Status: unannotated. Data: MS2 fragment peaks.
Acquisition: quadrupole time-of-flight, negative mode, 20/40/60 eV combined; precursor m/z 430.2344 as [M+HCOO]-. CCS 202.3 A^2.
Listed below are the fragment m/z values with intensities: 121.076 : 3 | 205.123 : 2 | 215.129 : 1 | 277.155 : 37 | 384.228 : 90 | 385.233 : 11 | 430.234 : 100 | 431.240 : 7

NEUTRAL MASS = 385.2365
PRECURSOR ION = C23H32N3O5-
FRAGMENTS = 384.228 C22H30N3O3-, 277.155 C15H21N2O3-
NEUTRAL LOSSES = CH2O2 (formic acid from the adduct) to 384.228
FORMULA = C22H31N3O3
RDBE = 9
GROUPS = methoxy; nitrile; urea; benzene ring
SMILES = c1(OC)ccc(C)cc1C1(CNC(=O)NC2CCCCC2C#N)CCOCC1
